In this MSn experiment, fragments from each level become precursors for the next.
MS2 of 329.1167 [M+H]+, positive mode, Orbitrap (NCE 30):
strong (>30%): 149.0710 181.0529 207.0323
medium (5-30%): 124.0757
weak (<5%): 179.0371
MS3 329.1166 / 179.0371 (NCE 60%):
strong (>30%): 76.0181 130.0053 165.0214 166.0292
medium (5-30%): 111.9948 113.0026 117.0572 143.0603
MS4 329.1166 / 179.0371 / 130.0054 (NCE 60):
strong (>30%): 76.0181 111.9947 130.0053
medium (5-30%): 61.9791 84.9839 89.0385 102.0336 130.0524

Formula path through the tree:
C17H18ClN4O+, minus C8H10N2O gives C9H8ClN2+
- Best-fit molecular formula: C17H17ClN4O
- SMILES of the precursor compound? CCc1nc2ccc(Cl)cn2c1C(=O)NCc1cc(C)ccn1
